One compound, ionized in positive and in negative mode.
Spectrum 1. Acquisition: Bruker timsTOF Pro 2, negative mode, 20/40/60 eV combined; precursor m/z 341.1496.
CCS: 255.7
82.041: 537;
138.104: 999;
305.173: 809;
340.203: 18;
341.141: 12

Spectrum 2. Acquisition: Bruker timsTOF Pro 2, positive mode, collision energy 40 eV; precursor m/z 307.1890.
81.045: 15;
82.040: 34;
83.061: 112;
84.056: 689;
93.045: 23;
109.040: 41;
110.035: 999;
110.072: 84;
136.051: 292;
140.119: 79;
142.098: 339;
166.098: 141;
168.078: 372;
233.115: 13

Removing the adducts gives 306.1802 from 341.1496 as [M+Cl]-, 306.1817 from 307.1890 as [M+H]+.
{"formula": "C14H22N6O2", "fragments": "from the [M+H]+ precursor, 168.078 C7H10N3O2+, 142.098 C6H12N3O+, 136.051 C6H6N3O+, 110.035 C4H4N3O+, 84.056 C3H6N3+", "smiles": "COCCn1cc(NC(=O)Nc2ccnn2CC(C)C)cn1"}
